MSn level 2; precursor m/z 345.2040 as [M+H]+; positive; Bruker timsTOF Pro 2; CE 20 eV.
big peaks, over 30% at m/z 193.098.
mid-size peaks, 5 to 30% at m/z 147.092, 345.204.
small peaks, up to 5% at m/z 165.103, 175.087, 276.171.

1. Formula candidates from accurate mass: C17H24N6O2 (+1.9 ppm), C22H29FS (-2.0 ppm), C16H31F3O2S (-8.6 ppm), C10H29N6O5P (+8.8 ppm); 39 CHNOPSFCl formulas within 10 ppm
2. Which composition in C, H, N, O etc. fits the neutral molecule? C17H24N6O2
3. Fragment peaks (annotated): 193.098 C10H13N2O2+, 165.103 C9H13N2O+, 147.092 C9H11N2+
4. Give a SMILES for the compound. C1CC(c2nn(C)cc2C(=O)N2CCCC(n3ccnn3)C2)CCO1
